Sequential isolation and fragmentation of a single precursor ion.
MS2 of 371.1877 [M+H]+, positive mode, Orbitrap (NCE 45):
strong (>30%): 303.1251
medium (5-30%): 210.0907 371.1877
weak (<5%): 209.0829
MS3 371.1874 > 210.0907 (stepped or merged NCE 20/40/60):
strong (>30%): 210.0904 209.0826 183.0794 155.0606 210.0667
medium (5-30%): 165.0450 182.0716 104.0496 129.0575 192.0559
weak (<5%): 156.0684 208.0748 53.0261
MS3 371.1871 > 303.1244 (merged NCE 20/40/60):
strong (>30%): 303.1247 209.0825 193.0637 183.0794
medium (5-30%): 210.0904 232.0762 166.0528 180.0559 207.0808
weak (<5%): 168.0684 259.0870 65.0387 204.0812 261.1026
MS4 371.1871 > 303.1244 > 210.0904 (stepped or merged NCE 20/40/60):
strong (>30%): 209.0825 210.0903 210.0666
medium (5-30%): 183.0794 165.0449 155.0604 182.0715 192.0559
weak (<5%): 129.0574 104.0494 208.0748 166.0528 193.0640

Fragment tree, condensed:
C23H23N4O+ -(C5H8)-> C18H15N4O+
From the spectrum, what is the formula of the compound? C23H22N4O. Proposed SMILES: Nc1ncnc2c1c(-c1ccc(Oc3ccccc3)cc1)cn2C1CCCC1.
